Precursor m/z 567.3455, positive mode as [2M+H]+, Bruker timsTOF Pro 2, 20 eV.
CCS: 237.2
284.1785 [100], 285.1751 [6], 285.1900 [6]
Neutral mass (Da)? 283.1685
What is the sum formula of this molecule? C17H21N3O
Major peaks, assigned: 284.1785 C17H22N3O+
